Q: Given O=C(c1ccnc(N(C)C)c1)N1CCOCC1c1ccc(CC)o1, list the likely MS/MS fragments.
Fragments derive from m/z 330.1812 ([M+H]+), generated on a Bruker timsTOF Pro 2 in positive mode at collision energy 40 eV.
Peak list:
idx	m/z	intensity %	ion
1	94.0652	11	C6H8N+
2	121.0764	23	C7H9N2+
3	122.0842	45	C7H10N2+
4	136.1000	100	C8H12N2+
5	148.0874	8	C8H10N3+
6	149.0716	20	C8H9N2O+
7	149.1079	15	C9H13N2+
8	150.1147	11
9	164.1187	8	C9H14N3+
10	192.1138	39	C10H14N3O+
11	208.1088	6	C10H14N3O2+
12	330.1816	9	C18H24N3O3+
